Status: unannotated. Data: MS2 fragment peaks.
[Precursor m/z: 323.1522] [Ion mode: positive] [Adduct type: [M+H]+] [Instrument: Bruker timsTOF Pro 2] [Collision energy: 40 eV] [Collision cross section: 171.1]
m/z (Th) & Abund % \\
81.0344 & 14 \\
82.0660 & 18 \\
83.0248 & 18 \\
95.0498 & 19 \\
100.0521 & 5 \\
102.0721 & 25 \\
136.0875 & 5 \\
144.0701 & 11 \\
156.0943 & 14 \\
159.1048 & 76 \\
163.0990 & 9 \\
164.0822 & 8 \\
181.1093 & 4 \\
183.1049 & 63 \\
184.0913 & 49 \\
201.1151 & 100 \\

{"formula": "C15H19FN4O3", "smiles": "c1cc(CCC(=O)NCC2CC(F)CN2c2nnc(C)o2)co1"}
